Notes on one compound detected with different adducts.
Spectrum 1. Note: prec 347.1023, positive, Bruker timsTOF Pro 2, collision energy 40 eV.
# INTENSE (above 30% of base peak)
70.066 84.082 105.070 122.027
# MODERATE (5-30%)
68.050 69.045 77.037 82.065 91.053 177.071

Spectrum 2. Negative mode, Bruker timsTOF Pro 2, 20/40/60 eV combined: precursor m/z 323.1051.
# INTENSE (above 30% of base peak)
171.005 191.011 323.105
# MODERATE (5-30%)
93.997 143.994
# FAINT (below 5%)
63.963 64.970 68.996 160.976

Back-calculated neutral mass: 324.1131 from 347.1023 as [M+Na]+; 324.1124 from 323.1051 as [M-H]-.
Best-fit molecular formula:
C13H19F3N2O2S
Exercise: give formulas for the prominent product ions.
from the [M-H]- precursor, 171.005 C3H5F2N2O2S-; 143.994 C2H4F2NO2S-; 93.997 CH4NO2S-
In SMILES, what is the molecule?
Cc1ccc(CC(C)N(C)S(=O)(=O)NCC(F)(F)F)cc1
